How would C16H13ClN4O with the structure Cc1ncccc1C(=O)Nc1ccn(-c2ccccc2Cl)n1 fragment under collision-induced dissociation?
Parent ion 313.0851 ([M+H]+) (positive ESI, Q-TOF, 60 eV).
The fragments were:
65.0396:8 78.0348:8 92.0501:100 94.0655:26 102.0340:3 104.0498:4 111.0001:13 114.0339:4 115.0420:6 117.0575:14 120.0452:12 131.0610:9 132.0685:6 138.0115:7 142.0530:15 150.0111:11 153.0227:4 157.0643:8 177.0224:10 220.0284:5
Collision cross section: 166.3
